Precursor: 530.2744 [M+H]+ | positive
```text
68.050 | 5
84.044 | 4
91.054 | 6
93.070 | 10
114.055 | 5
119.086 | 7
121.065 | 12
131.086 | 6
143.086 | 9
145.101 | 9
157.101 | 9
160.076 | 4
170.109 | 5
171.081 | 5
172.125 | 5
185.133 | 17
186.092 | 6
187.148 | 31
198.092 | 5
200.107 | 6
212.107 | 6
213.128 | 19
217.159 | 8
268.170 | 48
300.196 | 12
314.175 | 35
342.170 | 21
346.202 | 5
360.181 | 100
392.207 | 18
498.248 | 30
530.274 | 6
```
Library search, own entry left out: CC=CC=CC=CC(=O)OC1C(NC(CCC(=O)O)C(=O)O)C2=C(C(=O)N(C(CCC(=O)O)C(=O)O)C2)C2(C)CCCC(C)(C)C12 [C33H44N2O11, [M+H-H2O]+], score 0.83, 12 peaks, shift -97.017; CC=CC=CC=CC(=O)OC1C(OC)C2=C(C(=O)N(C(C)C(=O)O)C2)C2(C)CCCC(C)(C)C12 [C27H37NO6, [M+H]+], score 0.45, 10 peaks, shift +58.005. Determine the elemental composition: C29H39NO8. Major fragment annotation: 498.248 C28H36NO7+, 392.207 C21H30NO6+, 360.181 C20H26NO5+, 342.170 C20H24NO4+, 314.175 C19H24NO3+, 213.128 C15H17O+, 187.148 C14H19+, 185.133 C14H17+. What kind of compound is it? Organic acids and derivatives > Carboxylic acids and derivatives > Amino acids, peptides, and analogues. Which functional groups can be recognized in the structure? carboxylic acid, ester, lactam, methoxy. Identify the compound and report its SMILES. CC=CC=CC=CC(=O)OC1C(OC)C2=C(C(=O)N(C(CCC(=O)O)C(=O)O)C2)C2(C)CCCC(C)(C)C12. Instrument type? Orbitrap ID-X, MSn scans merged into one pseudo-MS2. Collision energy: NCE 15/20/40/60 merged.
